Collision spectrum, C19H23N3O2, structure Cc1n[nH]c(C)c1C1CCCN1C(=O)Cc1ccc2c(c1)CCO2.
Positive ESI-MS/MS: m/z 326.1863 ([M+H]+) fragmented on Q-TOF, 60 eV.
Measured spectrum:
peak(70.066, 377) | peak(77.039, 101) | peak(79.055, 120) | peak(80.050, 20) | peak(93.058, 55) | peak(94.065, 41) | peak(97.076, 39) | peak(103.055, 84) | peak(105.070, 214) | peak(108.081, 39) | peak(109.077, 88) | peak(115.055, 22) | peak(119.061, 21) | peak(133.065, 999) | peak(134.084, 33) | peak(149.108, 52)
Collision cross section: 179.8
